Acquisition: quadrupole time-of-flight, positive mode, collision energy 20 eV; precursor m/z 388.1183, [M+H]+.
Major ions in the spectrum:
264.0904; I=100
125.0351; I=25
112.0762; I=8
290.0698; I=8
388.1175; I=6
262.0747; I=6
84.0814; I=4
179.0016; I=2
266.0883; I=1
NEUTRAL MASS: 387.1098
PRECURSOR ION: C18H19ClN5O3+
FRAGMENTS: 290.0698 C14H13ClN3O2+, 264.0904 C13H15ClN3O+, 262.0747 C13H13ClN3O+, 125.0351 C5H5N2O2+, 112.0762 C6H10NO+
DIAGNOSTIC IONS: 84.0814 = tetrahydropyridinium (piperidine type)
FORMULA: C18H18ClN5O3
RDBE: 12
GROUPS: urea; benzene ring; piperidine; aryl chloride
SMILES: Cc1cc(NC(=O)N2CCCC(c3nc(-c4ccc(Cl)cc4)no3)C2)no1
